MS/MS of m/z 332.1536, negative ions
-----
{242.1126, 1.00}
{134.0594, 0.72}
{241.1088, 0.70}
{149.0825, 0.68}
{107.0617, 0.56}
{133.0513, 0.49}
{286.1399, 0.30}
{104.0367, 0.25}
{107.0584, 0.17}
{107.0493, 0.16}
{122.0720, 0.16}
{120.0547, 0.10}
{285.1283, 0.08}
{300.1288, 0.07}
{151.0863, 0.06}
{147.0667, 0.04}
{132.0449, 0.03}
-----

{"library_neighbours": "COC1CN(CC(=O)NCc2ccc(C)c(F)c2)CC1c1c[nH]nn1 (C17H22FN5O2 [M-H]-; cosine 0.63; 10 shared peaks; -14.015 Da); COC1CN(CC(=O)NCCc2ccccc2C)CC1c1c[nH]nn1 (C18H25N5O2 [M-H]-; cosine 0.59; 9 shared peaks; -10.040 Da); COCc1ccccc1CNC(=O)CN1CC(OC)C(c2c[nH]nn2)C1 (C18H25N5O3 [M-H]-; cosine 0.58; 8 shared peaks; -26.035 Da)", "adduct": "[M-H]-", "candidate_formulas": "C18H24ClN3O (+0.3 ppm), C8H22ClF2N9O (+1.5 ppm), C16H20FN5O2 (+2.3 ppm), C12H25F2NO7 (+2.9 ppm), C11H26F2N3O4P (-6.1 ppm); 38 CHNOPSFCl formulas within 10 ppm", "formula": "C16H20FN5O2", "fragments": "300.1288 C15H15FN5O-; 241.1088 C13H13N4O-; 149.0825 C7H9N4-; 134.0594 C8H8NO-; 133.0513 C6H5N4-; 122.0720 C6H8N3-; 120.0547 C6H6N3-; 107.0617 C6H7N2-", "groups": "amide, methoxy, tertiary amine, benzene ring, pyrrolidine, aryl fluoride", "smiles": "COC1CN(CC(=O)NCc2ccccc2F)CC1c1c[nH]nn1", "instrument": "Bruker timsTOF Pro 2", "collision_energy": "40 eV", "ccs": "186.2"}
